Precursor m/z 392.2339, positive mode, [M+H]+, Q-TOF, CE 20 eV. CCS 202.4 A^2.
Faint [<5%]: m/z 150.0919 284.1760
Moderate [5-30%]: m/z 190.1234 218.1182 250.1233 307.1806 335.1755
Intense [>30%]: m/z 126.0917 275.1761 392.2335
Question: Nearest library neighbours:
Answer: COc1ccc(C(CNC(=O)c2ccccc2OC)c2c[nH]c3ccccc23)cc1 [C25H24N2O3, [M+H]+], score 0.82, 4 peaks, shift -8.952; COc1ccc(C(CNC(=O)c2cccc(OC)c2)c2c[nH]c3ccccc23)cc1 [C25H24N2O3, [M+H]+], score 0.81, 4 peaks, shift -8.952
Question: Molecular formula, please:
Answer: C24H29N3O2
Question: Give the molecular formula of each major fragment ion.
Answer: 335.1755 C21H23N2O2+; 275.1761 C16H23N2O2+; 250.1233 C17H16NO+; 218.1182 C13H16NO2+; 126.0917 C7H12NO+
Question: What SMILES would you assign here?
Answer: CCC1NCCC1C(=O)NCC(c1ccc(OC)cc1)c1c[nH]c2ccccc12
